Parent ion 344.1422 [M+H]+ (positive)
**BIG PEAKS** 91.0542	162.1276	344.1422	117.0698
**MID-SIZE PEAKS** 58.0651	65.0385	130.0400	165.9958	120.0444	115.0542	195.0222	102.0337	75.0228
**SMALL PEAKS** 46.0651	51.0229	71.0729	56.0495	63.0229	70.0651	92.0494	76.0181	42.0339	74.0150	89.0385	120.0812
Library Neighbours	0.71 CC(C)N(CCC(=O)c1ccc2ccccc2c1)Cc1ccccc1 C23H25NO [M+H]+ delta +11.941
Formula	C18H21N3O2S
Fragments	195.0222 C8H7N2O2S+, 165.9958 C7H4NO2S+, 162.1276 C11H16N+, 117.0698 C9H9+, 115.0542 C9H7+, 91.0542 C7H7+, 65.0385 C5H5+, 58.0651 C3H8N+
Diagnostic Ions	91.0542 = benzyl/tropylium, 58.0651 = dimethyliminium
Smiles	CN(C)CC(Cc1ccccc1)NS(=O)(=O)c1ccc(C#N)cc1
Instrument	Orbitrap ID-X, MSn scans merged into one pseudo-MS2
Collision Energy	merged NCE 20/30/40/60
